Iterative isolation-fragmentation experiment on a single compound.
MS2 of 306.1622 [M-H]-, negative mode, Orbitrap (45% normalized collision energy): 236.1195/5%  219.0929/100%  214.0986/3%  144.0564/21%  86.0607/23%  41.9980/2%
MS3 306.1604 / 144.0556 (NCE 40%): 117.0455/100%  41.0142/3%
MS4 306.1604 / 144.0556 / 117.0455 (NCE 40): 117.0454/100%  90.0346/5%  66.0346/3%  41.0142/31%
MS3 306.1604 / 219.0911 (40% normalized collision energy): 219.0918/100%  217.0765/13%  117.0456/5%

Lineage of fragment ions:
C19H20N3O-, minus C11H14O gives C8H6N3-, minus CHN gives C7H5N2-
C19H20N3O-, minus C4H9NO gives C15H11N2-
Predicted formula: C19H21N3O. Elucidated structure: CC(C)C(=O)NC(Cc1ccccc1)c1nc2ccccc2[nH]1.
